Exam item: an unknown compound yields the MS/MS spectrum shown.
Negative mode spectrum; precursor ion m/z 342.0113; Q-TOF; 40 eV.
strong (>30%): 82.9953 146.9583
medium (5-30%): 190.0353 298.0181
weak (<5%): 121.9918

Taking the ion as [M-H]-, the neutral mass is 342.0113 + 1.0073 = 343.0186 Da.
110 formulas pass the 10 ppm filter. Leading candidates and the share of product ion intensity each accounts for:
C13H13NO6S2 +0.4 ppm, 100%
C9H9F3N3O6P +1.4 ppm, 100%
C8H14ClN5O4S2 +2.9 ppm, 100%
C10H11F2NO8S +3.6 ppm, 100%
Tie-break: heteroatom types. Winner C13H13NO6S2 (+0.4 ppm, RDBE 8); runner-up C9H9F3N3O6P needs more element kinds.
Going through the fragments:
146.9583 C4H3O2S2-, loss of C9H9NO4
121.9918 C2H4NO3S-, loss of C11H8O3S
82.9953 C4H3S-, loss of C9H9NO6S
Putative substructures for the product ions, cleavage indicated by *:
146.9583 *c1cc(S(*)(=O)=O)cs1
82.9953 *c1csc(*)c1
The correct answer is 4-{[3-(furan-2-yl)morpholin-4-yl]sulfonyl}thiophene-2-carboxylic acid, C13H13NO6S2, SMILES O=C(O)c1cc(S(=O)(=O)N2CCOCC2c2ccco2)cs1.
